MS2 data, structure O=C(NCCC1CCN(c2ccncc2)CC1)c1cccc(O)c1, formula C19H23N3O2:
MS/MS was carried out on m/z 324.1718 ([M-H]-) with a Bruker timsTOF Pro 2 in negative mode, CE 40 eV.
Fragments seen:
{"mass": [93.0349, 93.0467, 136.0392, 148.0408, 218.1174, 324.1755],
 "int": [1.00, 0.49, 0.52, 0.24, 0.04, 0.77]}
CCS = 193.3
